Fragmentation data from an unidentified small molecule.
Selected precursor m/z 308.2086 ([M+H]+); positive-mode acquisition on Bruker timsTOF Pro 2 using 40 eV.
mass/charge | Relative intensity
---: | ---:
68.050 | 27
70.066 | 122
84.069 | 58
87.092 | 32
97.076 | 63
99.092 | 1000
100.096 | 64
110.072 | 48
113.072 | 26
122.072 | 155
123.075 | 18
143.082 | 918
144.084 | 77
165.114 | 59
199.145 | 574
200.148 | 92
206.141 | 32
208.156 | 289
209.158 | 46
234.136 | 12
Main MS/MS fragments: 199.145 C10H19N2O2+; 143.082 C6H11N2O2+; 99.092 C5H11N2+
Formula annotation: C15H25N5O2
What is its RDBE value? 6
SMILES: CC(C)COC(=O)N1CCN(Cc2nc(C3CC3)n[nH]2)CC1
